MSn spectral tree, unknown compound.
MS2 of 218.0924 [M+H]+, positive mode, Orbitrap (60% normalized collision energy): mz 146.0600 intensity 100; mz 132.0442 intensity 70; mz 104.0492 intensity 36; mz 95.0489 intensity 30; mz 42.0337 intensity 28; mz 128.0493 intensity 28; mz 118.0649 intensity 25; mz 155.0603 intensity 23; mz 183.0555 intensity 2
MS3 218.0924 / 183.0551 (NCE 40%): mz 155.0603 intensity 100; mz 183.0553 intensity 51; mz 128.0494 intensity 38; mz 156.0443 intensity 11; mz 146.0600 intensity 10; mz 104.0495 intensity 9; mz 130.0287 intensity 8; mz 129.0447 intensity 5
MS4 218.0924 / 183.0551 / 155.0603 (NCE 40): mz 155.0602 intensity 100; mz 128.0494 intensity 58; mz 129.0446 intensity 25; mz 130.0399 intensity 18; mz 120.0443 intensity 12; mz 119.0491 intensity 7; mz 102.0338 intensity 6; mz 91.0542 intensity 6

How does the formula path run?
C11H12N3O2+, minus H5NO gives C11H7N2O+, minus CO gives C10H7N2+
Question: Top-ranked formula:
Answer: C11H11N3O2
Question: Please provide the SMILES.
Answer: Cn1cc(Nc2ccccc2)c(C(=O)O)n1
Question: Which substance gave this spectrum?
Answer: 1-methyl-4-(phenylamino)-1H-pyrazole-3-carboxylic acid
